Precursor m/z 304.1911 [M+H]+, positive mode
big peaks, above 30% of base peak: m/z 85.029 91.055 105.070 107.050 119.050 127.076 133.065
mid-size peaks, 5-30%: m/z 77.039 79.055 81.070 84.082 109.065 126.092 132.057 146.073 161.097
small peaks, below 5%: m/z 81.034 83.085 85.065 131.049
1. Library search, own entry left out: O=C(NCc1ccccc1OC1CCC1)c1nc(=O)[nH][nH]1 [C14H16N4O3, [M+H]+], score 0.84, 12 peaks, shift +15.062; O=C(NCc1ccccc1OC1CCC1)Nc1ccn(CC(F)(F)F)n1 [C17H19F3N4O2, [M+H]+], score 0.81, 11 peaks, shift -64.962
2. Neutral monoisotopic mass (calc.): 303.1834
3. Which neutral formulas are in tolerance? C11H25N7OS (-1.0 ppm), C18H25NO3 (+1.3 ppm), C13H25F4NO2 (+5.5 ppm), C16H22FN5 (-6.9 ppm), C16H24F3NO (+9.3 ppm); 12 CHNOPSFCl formulas within 10 ppm
4. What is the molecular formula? C18H25NO3
5. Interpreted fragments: 127.076 C7H11O2+; 107.050 C7H7O+; 91.055 C7H7+
6. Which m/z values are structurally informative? 91.055 = benzyl/tropylium
7. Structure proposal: O=C(CCC1CCCO1)NCc1ccccc1OCC1CC1
8. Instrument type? Bruker timsTOF Pro 2
9. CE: 40 eV
10. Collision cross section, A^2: 176.8
